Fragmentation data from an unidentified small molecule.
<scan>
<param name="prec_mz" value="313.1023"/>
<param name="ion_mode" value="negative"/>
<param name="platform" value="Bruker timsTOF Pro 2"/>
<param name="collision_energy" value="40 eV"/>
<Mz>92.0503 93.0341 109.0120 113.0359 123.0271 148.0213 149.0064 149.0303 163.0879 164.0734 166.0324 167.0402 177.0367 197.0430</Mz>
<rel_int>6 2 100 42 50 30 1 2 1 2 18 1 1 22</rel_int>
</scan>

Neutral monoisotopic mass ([M-H]-): 313.1023 + 1.0073 = 314.1096 Da
Taking C17H18N2O2S from the 53 candidates at 10 ppm (+2.2 ppm error, RDBE 10).
Breaking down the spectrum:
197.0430 C13H9S-, loss of C4H8N2O2
148.0213 C8H6NS-, loss of C9H11NO2
123.0271 C7H7S-, loss of C10H10N2O2
113.0359 C4H5N2O2-, loss of C13H12S
109.0120 C6H5S-, loss of C11H12N2O2
Pretty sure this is Cc1ccc(C(=O)NC(C)C(N)=O)c(Sc2ccccc2)c1 - formula checks out as C17H18N2O2S.
